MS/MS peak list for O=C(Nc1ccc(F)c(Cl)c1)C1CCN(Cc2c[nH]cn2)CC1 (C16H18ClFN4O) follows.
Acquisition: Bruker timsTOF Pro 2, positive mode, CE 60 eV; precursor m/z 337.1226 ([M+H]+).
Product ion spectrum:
65.0389: 3, 68.0488: 3, 77.0385: 3, 81.0446: 100, 82.0659: 3, 84.0806: 26, 91.0543: 77, 93.0571: 2, 94.0651: 16, 112.0765: 12
